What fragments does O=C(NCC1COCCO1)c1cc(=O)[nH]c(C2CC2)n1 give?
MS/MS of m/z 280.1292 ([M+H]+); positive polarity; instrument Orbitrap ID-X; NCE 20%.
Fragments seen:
M/Z	45.033	57.033	99.044	101.060	176.082	180.077	192.077	218.093	280.129
Abund	2	17	7	14	2	16	10	6	100
ion	C2H5O+	C3H5O+	C5H7O2+	C5H9O2+	C9H10N3O+	C8H10N3O2+	C9H10N3O2+	C11H12N3O2+	C13H18N3O4+
